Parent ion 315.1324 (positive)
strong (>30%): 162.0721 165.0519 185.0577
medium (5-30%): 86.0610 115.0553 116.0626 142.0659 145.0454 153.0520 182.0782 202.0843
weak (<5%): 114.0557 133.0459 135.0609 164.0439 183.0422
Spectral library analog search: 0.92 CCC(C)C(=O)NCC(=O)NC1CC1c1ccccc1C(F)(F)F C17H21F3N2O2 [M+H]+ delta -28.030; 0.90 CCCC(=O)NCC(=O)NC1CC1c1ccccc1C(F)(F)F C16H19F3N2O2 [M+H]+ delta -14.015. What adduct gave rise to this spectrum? [M+H]+. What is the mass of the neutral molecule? 314.1242. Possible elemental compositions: C9H22N4O6S (-2.8 ppm), C15H17F3N2O2 (+2.9 ppm), C15H20F2N2OS (-4.2 ppm), C13H28ClO2PS (+4.8 ppm), C14H19FN2O5 (-8.5 ppm); 46 CHNOPSFCl formulas within 10 ppm. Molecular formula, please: C15H17F3N2O2. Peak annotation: 202.0843 C10H11F3N+; 185.0577 C10H8F3+; 116.0626 C9H8+. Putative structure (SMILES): C(=O)(CNC(=O)CC)NC1CC1c1ccccc1C(F)(F)F. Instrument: Bruker timsTOF Pro 2. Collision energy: 40 eV.
